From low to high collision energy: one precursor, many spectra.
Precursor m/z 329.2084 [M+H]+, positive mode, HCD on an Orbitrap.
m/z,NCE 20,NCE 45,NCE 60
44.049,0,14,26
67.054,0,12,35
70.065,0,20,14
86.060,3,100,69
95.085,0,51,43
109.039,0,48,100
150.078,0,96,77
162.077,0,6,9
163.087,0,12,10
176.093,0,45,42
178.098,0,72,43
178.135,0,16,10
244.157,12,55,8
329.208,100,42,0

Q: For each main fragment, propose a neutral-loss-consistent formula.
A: 244.157 C13H18N5+, 176.093 C8H10N5+, 150.078 C6H8N5+, 95.085 C7H11+, 86.060 C4H8NO+, 70.065 C4H8N+, 67.054 C5H7+, 44.049 C2H6N+
Q: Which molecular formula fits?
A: C17H24N6O
Q: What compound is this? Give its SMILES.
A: CC(=O)N1CCN(c2ncnc3c2cnn3C)CC12CCCCC2
